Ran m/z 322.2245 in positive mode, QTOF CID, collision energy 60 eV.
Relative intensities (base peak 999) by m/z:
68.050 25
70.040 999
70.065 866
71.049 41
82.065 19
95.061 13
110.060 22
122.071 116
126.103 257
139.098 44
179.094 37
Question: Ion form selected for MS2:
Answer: [M+H]+
Question: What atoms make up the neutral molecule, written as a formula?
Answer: C16H27N5O2
Question: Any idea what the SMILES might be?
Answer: CCCC(=O)NCC(=O)N1CCCC1c1nncn1CC(C)C
